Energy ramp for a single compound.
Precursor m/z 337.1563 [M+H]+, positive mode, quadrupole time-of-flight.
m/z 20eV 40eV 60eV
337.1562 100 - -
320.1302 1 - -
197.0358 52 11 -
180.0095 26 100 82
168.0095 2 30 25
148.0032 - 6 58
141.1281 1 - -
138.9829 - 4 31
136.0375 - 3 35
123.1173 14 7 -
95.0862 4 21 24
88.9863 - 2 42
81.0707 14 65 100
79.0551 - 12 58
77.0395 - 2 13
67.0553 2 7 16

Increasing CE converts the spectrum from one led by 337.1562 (C15H24F3N2OS+) to one led by 81.0707 (C6H9+).
Question: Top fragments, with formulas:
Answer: 197.0358 C6H8F3N2S+; 180.0095 C6H5F3NS+; 168.0095 C5H5F3NS+; 148.0032 C5H4F2NS+; 123.1173 C9H15+; 95.0862 C7H11+; 81.0707 C6H9+; 67.0553 C5H7+
Question: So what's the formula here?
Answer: C15H23F3N2OS
Question: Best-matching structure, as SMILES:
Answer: Cc1nc(C(F)(F)F)c(CNC(CCO)C2CCCCC2)s1
